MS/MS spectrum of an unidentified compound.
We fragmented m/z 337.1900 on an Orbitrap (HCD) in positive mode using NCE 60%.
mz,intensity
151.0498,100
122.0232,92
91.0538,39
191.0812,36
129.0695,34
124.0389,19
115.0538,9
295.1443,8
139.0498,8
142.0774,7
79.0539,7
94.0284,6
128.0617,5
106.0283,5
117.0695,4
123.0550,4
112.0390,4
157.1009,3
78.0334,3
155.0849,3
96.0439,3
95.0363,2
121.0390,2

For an [M+H]+ ion, the uncharged species has mass 337.1900 - 1.0073 = 336.1827 Da.
Searched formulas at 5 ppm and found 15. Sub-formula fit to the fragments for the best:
C14H21FN8O +1.5 ppm, 34%
C21H24N2O2 -3.1 ppm, 98%
C12H26FN6O2P -3.5 ppm, 36%
best_formula=C21H24N2O2 ppm_error=-3.1 rdbe=11
Diagnostic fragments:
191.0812 C10H11N2O2+, loss of C11H14
151.0498 C7H7N2O2+, loss of C14H18
129.0695 C10H9+, loss of C11H16N2O2
122.0232 C6H4NO2+, loss of C15H21N
91.0538 C7H7+, loss of C14H18N2O2; benzyl/tropylium
Fragmentation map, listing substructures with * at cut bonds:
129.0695 *C1(*)CC(c2ccccc2)C1
122.0232 *Oc1ccc(C(*)=O)cn1
91.0538 *C(*)c1ccccc1
Confirmed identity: 6-phenyl-2-[6-(propan-2-yloxy)pyridine-3-carbonyl]-2-azaspiro[3.3]heptane, C21H24N2O2, CC(C)Oc1ccc(C(=O)N2CC3(CC(c4ccccc4)C3)C2)cn1
